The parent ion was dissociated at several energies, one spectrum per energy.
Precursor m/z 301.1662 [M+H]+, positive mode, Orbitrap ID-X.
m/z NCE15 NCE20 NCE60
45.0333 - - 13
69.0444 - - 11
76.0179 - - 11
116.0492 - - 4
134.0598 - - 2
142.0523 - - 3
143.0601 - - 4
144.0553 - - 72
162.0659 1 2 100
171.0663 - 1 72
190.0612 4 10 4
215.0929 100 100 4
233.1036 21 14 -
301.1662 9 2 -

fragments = 233.1036 C11H13N4O2+; 215.0929 C11H11N4O+; 171.0663 C9H7N4+; 144.0553 C8H6N3+; 76.0179 C5H2N+; 69.0444 C3H5N2+; 45.0333 C2H5O+
formula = C16H20N4O2
smiles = CCC1(C)COCCN1C(=O)c1cc(-n2cccn2)ccn1
